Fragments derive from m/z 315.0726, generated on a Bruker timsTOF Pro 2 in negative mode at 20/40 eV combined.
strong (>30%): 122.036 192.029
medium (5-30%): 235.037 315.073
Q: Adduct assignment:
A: [M-H]-
Q: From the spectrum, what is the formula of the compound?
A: C15H13FN4OS
Q: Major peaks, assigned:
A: 235.037 C11H8FN2OS-, 192.029 C10H7FNS-, 122.036 C5H4N3O-
Q: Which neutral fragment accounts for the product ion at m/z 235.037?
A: C4H4N2
Q: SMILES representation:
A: O=C(NCc1cc[nH]n1)c1cnc(Cc2ccc(F)cc2)s1
